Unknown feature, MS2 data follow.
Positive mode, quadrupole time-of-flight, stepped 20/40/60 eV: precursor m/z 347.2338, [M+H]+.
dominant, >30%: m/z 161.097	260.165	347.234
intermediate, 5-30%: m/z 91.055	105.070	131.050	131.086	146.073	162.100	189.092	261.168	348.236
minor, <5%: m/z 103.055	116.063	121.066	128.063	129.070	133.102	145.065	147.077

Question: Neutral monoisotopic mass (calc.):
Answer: 346.2256
Question: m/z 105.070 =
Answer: C8H9+
Question: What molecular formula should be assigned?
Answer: C20H30N2O3
Question: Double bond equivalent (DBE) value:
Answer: 7
Question: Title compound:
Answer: 1-(3-methoxy-4-methylphenyl)-N-[2-methyl-3-(morpholin-4-yl)propyl]cyclopropane-1-carboxamide
Question: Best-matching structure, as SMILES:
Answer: COc1cc(C2(C(=O)NCC(C)CN3CCOCC3)CC2)ccc1C
